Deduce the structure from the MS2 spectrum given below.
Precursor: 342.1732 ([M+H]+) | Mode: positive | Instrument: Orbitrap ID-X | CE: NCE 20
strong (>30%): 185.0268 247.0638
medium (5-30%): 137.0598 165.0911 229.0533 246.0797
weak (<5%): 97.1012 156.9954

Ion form [M+H]+; neutral M computed as 342.1732 - 1.0073 = 341.1659.
Accurate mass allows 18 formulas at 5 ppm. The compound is C17H27NO4S (-0.5 ppm, 5 rings plus double bonds).
Explaining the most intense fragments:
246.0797 C10H16NO4S+, loss of C7H12
229.0533 C10H13O4S+, loss of C7H15N
185.0268 C8H9O3S+, loss of C9H19NO
165.0911 C10H13O2+, loss of C7H15NO2S
137.0598 C8H9O2+, loss of C9H19NO2S
97.1012 C7H13+, loss of C10H15NO4S
Match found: C17H27NO4S / CCOc1ccc(OCC)c(S(=O)(=O)NC2CCCCCC2)c1
